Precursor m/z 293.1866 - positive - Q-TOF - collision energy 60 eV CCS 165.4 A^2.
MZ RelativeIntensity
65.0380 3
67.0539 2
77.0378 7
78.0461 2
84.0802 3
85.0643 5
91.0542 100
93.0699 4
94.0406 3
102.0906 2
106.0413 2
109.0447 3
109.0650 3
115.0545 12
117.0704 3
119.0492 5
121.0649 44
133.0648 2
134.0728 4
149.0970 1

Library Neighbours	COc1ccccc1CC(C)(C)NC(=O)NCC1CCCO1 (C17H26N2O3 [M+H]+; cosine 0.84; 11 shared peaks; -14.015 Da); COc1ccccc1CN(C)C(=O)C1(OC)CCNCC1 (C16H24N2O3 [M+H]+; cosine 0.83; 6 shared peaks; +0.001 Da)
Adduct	[M+H]+
Candidate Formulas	C16H24N2O3 (+2.2 ppm), C11H25ClN6O (+5.1 ppm), C10H25N6O2P (+5.7 ppm), C14H21FN6 (-6.3 ppm); 13 CHNOPSFCl formulas within 10 ppm
Formula	C16H24N2O3
Smiles	COc1ccccc1C(C)(C)NC(=O)NCC1CCCO1
